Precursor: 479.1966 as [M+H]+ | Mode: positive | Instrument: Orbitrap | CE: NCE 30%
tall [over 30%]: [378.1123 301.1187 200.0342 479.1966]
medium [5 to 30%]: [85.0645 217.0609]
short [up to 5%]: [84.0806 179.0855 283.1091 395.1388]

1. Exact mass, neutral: 478.1893
2. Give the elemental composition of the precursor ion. C30H27N2O4+
3. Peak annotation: 378.1123 C25H16NO3+, 301.1187 C16H17N2O4+, 217.0609 C11H9N2O3+, 200.0342 C11H6NO3+, 179.0855 C14H11+, 85.0645 C5H9O+, 84.0806 C5H10N+
4. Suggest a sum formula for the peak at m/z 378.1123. C25H16NO3+
5. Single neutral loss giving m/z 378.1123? C5H11NO
6. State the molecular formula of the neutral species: C30H26N2O4
7. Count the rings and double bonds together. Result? 19
8. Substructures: amide, imide, benzene ring
9. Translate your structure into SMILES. O=C(NCC1CCCO1)c1cccc(N2C(=O)C3C4c5ccccc5C(c5ccccc54)C3C2=O)c1
